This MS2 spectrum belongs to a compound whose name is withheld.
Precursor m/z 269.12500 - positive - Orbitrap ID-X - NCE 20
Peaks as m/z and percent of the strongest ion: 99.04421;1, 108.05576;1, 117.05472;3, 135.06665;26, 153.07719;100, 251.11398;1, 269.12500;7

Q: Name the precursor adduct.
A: [M+H]+
Q: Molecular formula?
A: C11H16N4O4
Q: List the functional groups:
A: alcohol, imidazole
Q: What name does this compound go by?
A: pentostatin
Q: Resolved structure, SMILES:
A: OCC1OC(n2cnc3c2NC=NCC3O)CC1O
Q: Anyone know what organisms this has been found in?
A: Streptomyces antibioticus, Aspergillus nidulans
